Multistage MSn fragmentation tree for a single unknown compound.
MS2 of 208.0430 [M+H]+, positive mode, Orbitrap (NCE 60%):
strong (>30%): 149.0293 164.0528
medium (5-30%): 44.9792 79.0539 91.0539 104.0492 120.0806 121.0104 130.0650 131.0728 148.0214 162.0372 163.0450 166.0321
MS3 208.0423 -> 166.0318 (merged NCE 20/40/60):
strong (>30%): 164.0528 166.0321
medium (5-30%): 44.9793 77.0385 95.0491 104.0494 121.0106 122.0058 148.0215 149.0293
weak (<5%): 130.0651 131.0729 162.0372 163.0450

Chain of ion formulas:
C10H10NO2S+ -(C2H2O)-> C8H8NOS+
Give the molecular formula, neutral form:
C10H9NO2S
Structural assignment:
Cc1cc(C)c2cc(C(=O)O)sc2n1
Best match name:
4,6-dimethylthieno[2,3-b]pyridine-2-carboxylic acid
